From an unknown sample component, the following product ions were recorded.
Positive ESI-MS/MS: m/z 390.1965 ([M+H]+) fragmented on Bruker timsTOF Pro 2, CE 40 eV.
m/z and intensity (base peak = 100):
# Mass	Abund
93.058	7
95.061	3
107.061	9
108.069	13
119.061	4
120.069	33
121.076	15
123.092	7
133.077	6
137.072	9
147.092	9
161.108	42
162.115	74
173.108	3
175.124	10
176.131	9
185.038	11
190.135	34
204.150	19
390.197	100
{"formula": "C19H27N5O2S", "smiles": "CN(C)c1ccc(S(=O)(=O)N(C)CC2CCN(c3ccncc3)CC2)cn1"}
